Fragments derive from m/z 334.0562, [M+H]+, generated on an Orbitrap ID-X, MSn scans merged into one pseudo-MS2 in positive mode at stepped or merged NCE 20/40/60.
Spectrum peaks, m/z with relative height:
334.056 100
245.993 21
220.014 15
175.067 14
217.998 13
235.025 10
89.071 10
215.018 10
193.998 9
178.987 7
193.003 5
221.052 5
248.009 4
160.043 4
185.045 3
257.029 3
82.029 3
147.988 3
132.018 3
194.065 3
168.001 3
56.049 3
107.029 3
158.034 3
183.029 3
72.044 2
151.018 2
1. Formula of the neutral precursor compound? C13H11ClF3N3O2
2. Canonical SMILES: Cn1c(Nc2ccc(Cl)c(C(F)(F)F)c2)cc(=O)n(C)c1=O
